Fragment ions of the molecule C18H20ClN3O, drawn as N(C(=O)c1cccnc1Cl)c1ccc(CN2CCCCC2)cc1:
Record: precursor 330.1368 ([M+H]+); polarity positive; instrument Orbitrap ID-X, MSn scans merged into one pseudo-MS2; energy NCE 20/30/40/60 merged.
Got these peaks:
strong (>30%): 76.0180 [C5H2N+] 111.9947 [C5H3ClN+] 139.9896 [C6H3ClNO+]
medium (5-30%): 50.0151 [C4H2+] 51.0229 [C4H3+] 61.9791 75.0102 [C5HN+] 77.0384 [C6H5+] 84.9838 94.0286 107.0489 130.0053 245.0476 [C13H10ClN2O+]
weak (<5%): 66.0337 95.0490
